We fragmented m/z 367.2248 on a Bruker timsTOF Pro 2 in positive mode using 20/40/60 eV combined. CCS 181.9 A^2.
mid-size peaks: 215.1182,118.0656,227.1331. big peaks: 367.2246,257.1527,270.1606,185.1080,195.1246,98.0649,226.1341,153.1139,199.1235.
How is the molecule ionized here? [M+H]+. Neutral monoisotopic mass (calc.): 366.2168. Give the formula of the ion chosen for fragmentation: C20H27N6O+. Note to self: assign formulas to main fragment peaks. 270.1606 C16H20N3O+; 257.1527 C13H17N6+; 226.1341 C14H16N3+; 195.1246 C9H15N4O+; 185.1080 C12H13N2+. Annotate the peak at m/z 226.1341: C14H16N3+. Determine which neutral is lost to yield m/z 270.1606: C4H7N3. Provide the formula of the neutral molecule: C20H26N6O. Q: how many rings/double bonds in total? 11. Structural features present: tertiary amine; benzene ring; morpholine; pyrazole. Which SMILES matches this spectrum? C1OCCN(Cc2ncnn2CC)C1c1c(C)nn(-c2ccccc2)c1C.
